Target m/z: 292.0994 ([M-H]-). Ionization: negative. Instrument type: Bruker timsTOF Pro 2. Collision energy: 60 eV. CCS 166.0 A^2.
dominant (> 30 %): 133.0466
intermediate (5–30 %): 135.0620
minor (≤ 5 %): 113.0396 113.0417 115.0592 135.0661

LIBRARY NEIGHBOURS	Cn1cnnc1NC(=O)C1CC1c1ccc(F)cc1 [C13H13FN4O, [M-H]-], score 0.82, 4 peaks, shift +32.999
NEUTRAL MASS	293.1063
FORMULA	C15H16FNO4
PRECURSOR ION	C15H15FNO4-
FRAGMENTS	135.0620 C9H8F-, 133.0466 C9H6F-, 113.0396 C9H5-
GROUPS	carboxylic acid; amide; benzene ring; morpholine; aryl fluoride
SMILES	O=C(O)C1COCCN1C(=O)C1CC1c1ccc(F)cc1
